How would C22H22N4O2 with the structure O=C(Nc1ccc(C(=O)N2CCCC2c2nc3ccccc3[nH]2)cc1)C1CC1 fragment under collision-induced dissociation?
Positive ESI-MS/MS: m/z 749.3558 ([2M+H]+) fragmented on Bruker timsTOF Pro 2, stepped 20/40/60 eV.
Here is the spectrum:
mz,int,annotation
188.070,39,C11H10NO2+
188.118,2,C11H14N3+
189.080,2,
375.181,100,C22H23N4O2+
CCS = 268.1
